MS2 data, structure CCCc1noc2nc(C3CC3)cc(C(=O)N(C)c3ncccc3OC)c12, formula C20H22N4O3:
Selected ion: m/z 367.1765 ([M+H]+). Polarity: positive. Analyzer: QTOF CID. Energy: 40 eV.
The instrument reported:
strong (>30%): 187.0514 200.0821
medium (5-30%): 104.0503 116.0503 131.0614 132.0450 137.0717 138.0793 139.0873 159.0559 185.0594 229.0974
Collision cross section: 184.3
